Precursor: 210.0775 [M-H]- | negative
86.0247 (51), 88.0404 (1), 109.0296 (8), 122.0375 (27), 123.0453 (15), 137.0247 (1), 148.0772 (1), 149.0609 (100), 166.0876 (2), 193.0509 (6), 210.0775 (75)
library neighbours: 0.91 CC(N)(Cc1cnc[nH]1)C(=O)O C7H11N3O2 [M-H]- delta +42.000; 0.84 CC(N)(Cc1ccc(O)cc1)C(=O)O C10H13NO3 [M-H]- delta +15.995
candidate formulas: C10H13NO4 (+1.5 ppm), C8H15F2NOS (+2.5 ppm), C7H14FNO5 (-3.9 ppm), C11H9N5 (-4.8 ppm)
formula: C10H13NO4
precursor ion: C10H12NO4-
fragments: 193.0509 C10H9O4-; 149.0609 C9H9O2-; 123.0453 C7H7O2-; 122.0375 C7H6O2-; 109.0296 C6H5O2-; 86.0247 C3H4NO2-
class: Phenylpropanoids and polyketides > Phenylpropanoic acids
groups: carboxylic acid; phenol; primary amine; benzene ring
smiles: OC(=O)C(C)(N)Cc1ccc(O)c(O)c1
name: methyldopa
instrument: Orbitrap ID-X
collision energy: NCE 20
